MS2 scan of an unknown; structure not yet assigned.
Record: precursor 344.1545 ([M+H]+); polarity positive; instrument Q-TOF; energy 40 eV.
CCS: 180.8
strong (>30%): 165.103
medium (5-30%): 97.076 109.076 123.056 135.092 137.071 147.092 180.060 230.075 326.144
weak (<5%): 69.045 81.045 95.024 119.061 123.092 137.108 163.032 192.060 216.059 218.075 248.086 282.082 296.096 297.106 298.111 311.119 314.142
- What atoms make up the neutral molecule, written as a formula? C17H21N5OS
- Annotation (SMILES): CCc1nc(NC2CCOC2c2nccn2CC)c2ccsc2n1
